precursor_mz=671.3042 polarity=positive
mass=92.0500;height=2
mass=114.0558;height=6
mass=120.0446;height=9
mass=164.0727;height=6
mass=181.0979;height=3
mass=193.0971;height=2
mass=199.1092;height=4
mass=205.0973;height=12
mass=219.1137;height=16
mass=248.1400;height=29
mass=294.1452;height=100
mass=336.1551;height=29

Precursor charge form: [2M+H]+. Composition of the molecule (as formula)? C16H21N3O5. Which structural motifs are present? carboxylic acid; amide; pyridine; morpholine. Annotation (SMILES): CC(=O)N(CC(=O)O)CC1CN(C(=O)c2cncc(C)c2)CCO1. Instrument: Bruker timsTOF Pro 2. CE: 60 eV. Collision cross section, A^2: 236.2.
